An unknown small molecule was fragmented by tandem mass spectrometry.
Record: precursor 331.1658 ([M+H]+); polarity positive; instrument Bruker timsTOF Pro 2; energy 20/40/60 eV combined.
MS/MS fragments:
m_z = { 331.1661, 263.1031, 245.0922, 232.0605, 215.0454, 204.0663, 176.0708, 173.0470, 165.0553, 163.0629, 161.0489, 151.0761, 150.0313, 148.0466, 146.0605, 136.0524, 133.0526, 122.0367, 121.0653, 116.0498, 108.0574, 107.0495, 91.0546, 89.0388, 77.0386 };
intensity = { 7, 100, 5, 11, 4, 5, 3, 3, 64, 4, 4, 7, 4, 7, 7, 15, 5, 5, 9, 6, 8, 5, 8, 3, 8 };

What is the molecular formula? C18H22N2O4
Notes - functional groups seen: amide, methoxy, benzene ring
Translate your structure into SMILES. COc1ccc(OC)c(-c2cc(C(=O)N(C)C3CCCC3)no2)c1
Q: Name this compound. N-cyclopentyl-5-(2,5-dimethoxyphenyl)-N-methyl-1,2-oxazole-3-carboxamide
